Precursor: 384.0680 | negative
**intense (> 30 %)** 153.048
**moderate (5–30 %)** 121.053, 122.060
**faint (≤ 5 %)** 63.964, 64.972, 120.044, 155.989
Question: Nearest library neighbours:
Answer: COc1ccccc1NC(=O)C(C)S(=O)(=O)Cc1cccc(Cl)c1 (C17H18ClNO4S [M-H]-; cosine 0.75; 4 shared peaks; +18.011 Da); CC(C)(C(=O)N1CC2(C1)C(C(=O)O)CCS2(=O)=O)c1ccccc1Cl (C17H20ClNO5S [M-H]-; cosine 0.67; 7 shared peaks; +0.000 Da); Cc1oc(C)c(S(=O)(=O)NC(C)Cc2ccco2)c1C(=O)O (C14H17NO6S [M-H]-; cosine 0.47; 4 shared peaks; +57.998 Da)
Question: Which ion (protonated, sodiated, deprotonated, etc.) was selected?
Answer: [M-H]-
Question: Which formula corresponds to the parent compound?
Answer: C17H20ClNO5S
Question: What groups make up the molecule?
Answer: carboxylic acid, amide, sulfone, benzene ring, aryl chloride
Question: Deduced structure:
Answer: CC(C)(C(=O)N1CC2(C1)C(C(=O)O)CCS2(=O)=O)c1cccc(Cl)c1
Question: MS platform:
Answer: Bruker timsTOF Pro 2
Question: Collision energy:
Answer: 40 eV
Question: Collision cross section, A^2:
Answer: 186.2
